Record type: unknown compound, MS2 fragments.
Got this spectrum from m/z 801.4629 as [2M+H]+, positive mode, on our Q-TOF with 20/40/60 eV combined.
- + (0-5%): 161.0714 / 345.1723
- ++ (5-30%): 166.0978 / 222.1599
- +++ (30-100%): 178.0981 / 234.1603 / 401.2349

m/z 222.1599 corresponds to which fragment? C12H20N3O+
What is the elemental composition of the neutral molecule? C22H29FN4O2
What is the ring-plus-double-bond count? 10
Which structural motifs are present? amide, lactam, benzene ring, pyrazole, aryl fluoride
Q: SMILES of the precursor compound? CC(C(=O)NCC1CC(=O)N(C(C)(C)C)C1c1cnn(C)c1)c1ccccc1F
